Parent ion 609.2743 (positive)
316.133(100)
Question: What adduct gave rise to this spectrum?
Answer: [2M+Na]+
Question: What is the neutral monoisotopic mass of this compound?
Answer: 293.1427
Question: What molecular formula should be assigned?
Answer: C16H20FNO3
Question: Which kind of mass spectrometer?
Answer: Bruker timsTOF Pro 2
Question: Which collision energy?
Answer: 20/40/60 eV combined
Question: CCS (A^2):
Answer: 241.7
